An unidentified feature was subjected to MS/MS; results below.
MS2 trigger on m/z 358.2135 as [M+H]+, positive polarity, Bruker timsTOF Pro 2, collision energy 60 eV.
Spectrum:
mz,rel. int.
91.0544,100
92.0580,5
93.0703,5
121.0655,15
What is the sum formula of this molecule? C20H27N3O3. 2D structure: CCc1noc(CC)c1CNC(=O)N(Cc1ccccc1OC)C1CC1.
